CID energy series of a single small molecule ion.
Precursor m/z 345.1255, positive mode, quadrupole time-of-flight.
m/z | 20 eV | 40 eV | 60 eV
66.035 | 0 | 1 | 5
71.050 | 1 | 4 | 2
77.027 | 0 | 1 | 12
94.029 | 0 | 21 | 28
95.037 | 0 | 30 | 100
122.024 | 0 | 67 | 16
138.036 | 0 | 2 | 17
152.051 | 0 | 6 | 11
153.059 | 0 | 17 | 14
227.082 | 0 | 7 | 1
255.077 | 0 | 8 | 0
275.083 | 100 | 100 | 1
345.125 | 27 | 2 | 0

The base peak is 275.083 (C14H12FN2O3+) when the collision energy is low and 95.037 (C5H5NO+) when it is high.
Identify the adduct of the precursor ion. [M+H]+. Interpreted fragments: 275.083 C14H12FN2O3+, 153.059 C8H8FNO+, 152.051 C8H7FNO+, 138.036 C7H5FNO+, 122.024 C6H4NO2+, 95.037 C5H5NO+. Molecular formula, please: C18H17FN2O4. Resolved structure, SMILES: c1cnc(OC2CCOC2)cc1C(=O)N1CCOc2cccc(F)c21.
